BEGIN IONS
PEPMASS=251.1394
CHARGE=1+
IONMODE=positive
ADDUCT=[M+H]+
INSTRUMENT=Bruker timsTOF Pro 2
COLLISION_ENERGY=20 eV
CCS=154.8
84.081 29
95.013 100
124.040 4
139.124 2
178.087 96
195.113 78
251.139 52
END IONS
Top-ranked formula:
C13H18N2O3
Putative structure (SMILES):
CCC(=O)NC1CCN(C(=O)c2ccoc2)CC1
Name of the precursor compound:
N-[1-(furan-3-carbonyl)piperidin-4-yl]propanamide
